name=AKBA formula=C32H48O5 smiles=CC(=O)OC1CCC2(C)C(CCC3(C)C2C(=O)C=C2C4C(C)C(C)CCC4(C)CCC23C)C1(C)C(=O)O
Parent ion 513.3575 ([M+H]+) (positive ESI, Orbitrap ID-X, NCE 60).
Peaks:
69.0697/38 (C5H9+), 81.0697/51 (C6H9+), 93.0696/40 (C7H9+), 95.0854/99 (C7H11+), 105.0697/59 (C8H9+), 107.0854/71 (C8H11+), 109.1011/63 (C8H13+), 119.0855/100 (C9H11+), 121.1011/65 (C9H13+), 133.1012/49 (C10H13+), 135.0802/30 (C9H11O+), 145.1012/57 (C11H13+), 149.0962/65 (C10H13O+), 159.1167/62 (C12H15+), 161.1326/40 (C12H17+), 173.1327/68 (C13H17+)
